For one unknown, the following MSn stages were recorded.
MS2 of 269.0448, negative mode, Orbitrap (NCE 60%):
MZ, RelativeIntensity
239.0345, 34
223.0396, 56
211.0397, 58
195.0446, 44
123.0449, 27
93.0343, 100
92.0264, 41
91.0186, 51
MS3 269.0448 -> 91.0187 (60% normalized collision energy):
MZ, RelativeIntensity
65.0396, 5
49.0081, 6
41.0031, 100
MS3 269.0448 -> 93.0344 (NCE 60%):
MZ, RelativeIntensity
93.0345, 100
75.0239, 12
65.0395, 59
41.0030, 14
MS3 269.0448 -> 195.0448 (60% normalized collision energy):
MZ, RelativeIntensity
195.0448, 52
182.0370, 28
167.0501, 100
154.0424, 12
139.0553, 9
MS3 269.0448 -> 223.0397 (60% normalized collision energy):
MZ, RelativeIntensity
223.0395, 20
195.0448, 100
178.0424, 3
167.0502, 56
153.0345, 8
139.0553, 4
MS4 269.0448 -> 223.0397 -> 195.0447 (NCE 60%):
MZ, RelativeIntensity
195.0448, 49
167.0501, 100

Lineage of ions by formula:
C15H9O5- -(C9H6O4)-> C6H3O-
C15H9O5- -(C9H4O4)-> C6H5O-
C15H9O5- -(CH2O2)-> C14H7O3- -(CO)-> C13H7O2-
{"adduct": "[M-H]-", "formula": "C15H10O5", "class": "Flavonoids / Flavones", "name": "3,7,4'-Trihydroxyflavone", "smiles": "O=c1c(O)c(-c2ccc(O)cc2)oc2cc(O)ccc12"}
